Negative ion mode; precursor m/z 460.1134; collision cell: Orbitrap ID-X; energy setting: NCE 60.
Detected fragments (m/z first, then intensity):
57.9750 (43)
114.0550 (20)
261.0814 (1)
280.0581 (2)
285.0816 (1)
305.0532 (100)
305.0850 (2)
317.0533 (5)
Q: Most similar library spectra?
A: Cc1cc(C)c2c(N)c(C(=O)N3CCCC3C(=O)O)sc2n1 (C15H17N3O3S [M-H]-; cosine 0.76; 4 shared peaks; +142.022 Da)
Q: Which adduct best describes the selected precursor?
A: [M-H]-
Q: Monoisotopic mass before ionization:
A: 461.1209
Q: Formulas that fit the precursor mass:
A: C25H20FN3O3S (-0.6 ppm), C14H23ClF3N7O3S (-3.7 ppm), C16H26ClF6NO3S (-4.2 ppm), C25H17F2N3O4 (+4.3 ppm); 151 CHNOPSFCl formulas within 5 ppm
Q: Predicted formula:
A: C25H20FN3O3S
Q: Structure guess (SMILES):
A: N#Cc1c(-c2ccc(F)cc2)cc(-c2ccccc2)nc1SCC(=O)N1CCCC1C(=O)O
Q: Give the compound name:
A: 1-({[3-cyano-4-(4-fluorophenyl)-6-phenyl-2-pyridinyl]sulfanyl}acetyl)proline
